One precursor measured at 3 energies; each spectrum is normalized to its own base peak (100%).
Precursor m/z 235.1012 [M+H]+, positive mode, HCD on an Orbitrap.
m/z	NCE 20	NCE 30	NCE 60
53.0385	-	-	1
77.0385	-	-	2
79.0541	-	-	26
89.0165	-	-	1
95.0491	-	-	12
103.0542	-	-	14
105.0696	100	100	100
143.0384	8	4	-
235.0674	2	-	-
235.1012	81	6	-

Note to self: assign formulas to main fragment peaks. 105.0696 C8H9+; 103.0542 C8H7+; 79.0541 C6H7+
Which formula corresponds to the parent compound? C11H14N4S
Resolved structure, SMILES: CSc1n[nH]c(NCc2cccc(C)c2)n1
